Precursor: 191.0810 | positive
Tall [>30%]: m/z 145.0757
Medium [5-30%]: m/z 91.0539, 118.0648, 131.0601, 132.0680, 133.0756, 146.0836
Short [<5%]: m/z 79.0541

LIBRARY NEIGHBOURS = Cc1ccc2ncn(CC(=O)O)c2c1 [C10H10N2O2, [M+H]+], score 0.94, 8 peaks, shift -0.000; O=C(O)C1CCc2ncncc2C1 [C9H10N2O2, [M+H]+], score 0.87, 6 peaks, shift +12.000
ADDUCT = [M+H]+
CANDIDATE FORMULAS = C5H11ClN6 (+1.8 ppm), C10H10N2O2 (-2.7 ppm), C5H10F4N2O (+4.2 ppm)
FORMULA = C10H10N2O2
SMILES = Cc1ccc2c(c1)ncn2CC(=O)O
INSTRUMENT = Orbitrap ID-X
COLLISION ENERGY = NCE 60
